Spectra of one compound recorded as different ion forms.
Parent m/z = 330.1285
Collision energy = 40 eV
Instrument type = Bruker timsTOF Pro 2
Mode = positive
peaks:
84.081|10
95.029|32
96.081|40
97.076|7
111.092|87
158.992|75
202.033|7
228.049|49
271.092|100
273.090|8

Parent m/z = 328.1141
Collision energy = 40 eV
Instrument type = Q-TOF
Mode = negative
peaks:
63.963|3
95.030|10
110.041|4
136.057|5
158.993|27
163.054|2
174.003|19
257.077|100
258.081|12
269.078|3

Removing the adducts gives 329.1212 from 330.1285 as [M+H]+, 329.1214 from 328.1141 as [M-H]-.
Question: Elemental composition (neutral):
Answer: C14H20FN3O3S
Question: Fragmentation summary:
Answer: from the [M+H]+ precursor, 271.092 C12H16FN2O2S+; 228.049 C10H11FNO2S+; 158.992 C6H4FO2S+; 111.092 C6H11N2+; 96.081 C6H10N+
Question: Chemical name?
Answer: 3-[4-(4-fluorobenzenesulfonamido)piperidin-1-yl]propanamide
Question: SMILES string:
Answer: NC(=O)CCN1CCC(NS(=O)(=O)c2ccc(F)cc2)CC1
